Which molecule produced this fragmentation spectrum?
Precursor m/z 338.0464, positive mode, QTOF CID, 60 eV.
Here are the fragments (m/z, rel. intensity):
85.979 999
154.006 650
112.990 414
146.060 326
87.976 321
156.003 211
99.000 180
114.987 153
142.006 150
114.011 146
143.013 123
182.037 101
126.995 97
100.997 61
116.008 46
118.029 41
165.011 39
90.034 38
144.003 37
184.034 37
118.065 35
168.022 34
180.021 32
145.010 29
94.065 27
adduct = [M+H]+
formula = C15H13Cl2N3O2
smiles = CCC1CN(C(=O)c2ncncc2Cl)c2cccc(Cl)c2O1
